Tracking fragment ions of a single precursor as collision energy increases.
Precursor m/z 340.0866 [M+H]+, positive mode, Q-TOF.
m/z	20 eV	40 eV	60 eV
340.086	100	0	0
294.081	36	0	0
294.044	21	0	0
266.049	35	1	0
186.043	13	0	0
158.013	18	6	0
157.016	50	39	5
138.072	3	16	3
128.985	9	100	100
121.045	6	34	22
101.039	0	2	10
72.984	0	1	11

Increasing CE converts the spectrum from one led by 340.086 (C15H16ClFN3O3+) to one led by 128.985 (C4H2ClN2O+).
Assigned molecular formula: C15H15ClFN3O3
Inferred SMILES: CCn1ncc(Cl)c1C(=O)NCC(C(=O)O)c1ccc(F)cc1
